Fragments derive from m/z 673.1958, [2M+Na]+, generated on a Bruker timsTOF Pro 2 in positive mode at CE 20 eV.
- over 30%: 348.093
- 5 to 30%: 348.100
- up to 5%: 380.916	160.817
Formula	C15H14F3N3O2
